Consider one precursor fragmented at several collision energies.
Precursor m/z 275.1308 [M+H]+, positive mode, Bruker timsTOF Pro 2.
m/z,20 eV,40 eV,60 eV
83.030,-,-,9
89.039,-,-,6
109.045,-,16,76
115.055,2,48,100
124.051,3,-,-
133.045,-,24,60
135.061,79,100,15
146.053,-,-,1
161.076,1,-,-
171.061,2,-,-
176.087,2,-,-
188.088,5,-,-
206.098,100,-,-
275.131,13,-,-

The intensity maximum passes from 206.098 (C12H13FNO+) at low energy to 115.055 (C9H7+) at high energy.
For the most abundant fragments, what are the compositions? 206.098 C12H13FNO+, 135.061 C9H8F+, 133.045 C9H6F+, 115.055 C9H7+, 109.045 C7H6F+. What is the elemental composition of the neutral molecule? C14H15FN4O. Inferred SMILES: O=C(CCn1ccnn1)NC1CC1c1cccc(F)c1.
